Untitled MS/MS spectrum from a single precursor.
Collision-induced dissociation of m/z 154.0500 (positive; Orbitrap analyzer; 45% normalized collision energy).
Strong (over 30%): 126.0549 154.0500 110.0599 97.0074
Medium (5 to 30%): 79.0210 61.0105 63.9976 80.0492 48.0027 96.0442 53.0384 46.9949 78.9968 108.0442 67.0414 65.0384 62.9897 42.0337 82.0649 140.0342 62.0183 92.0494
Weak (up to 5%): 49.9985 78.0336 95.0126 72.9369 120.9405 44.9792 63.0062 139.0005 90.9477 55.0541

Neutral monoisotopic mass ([M+H]+): 154.0500 - 1.0073 = 153.0427 Da
How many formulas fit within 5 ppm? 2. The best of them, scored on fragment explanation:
C7H7NO3 +0.9 ppm, 61%
C5H9F2NS +2.3 ppm, 23%
The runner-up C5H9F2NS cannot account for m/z 126.0549, which C7H7NO3 explains as C6H8NO2+.
Taking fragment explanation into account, C7H7NO3 ranks highest (+0.9 ppm; RDBE 5).
Explaining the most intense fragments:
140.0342 C6H6NO3+, loss of CH2
126.0549 C6H8NO2+, loss of carbon monoxide (CO)
110.0599 C6H8NO+, loss of carbon dioxide (CO2)
108.0442 C6H6NO+, loss of formic acid (or H2O + CO) (CH2O2)
96.0442 C5H6NO+, loss of C2H2O2
92.0494 C6H6N+, loss of CH2O3
82.0649 C5H8N+, loss of C2O3
80.0492 C5H6N+, loss of C2H2O3
67.0414 C4H5N+, loss of C3H3O3
Substructure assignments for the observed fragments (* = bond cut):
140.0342 *n1cc(C(=O)O)ccc1=O
110.0599 *c1ccc(=O)n(C)c1
108.0442 *c1ccc(=O)n(C)c1
96.0442 *c1ccc(=O)n(*)c1
The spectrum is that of 1-methyl-6-oxo-1,6-dihydropyridine-3-carboxylic acid, C7H7NO3, SMILES Cn1cc(C(=O)O)ccc1=O.
Name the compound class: Pyridines and derivatives / Pyridinecarboxylic acids and derivatives
